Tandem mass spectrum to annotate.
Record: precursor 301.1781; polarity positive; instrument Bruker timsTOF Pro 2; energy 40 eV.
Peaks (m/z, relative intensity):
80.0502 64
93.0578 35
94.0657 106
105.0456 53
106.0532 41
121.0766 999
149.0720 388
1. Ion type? [M+H]+
2. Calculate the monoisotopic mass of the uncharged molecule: 300.1699
3. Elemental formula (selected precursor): C15H21N6O+
4. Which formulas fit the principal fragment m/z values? 149.0720 C8H9N2O+; 121.0766 C7H9N2+; 106.0532 C6H6N2+; 105.0456 C6H5N2+; 93.0578 C6H7N+
5. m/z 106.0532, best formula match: C6H6N2+
6. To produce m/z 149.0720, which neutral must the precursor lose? C7H12N4
7. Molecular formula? C15H20N6O
8. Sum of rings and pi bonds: 9
9. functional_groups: amide, pyrazole
10. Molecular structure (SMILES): n1(C2CC2)c(C)nnc1CNC(=O)c1cnn(C)c1C1CC1
